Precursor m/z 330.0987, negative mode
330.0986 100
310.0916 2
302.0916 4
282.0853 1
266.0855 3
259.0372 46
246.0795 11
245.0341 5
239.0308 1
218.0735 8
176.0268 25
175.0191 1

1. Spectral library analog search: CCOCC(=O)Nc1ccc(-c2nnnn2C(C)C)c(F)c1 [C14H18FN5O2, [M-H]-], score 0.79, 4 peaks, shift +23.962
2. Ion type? [M-H]-
3. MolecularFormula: C13H13F4N5O
4. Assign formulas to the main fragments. 246.0795 C11H9FN5O-
5. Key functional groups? amide, benzene ring, trifluoromethyl, aryl fluoride
6. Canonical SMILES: CC(C)n1nnnc1-c1ccc(NC(=O)CC(F)(F)F)cc1F
7. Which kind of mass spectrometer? Bruker timsTOF Pro 2
8. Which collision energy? 20 eV
9. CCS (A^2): 172.7
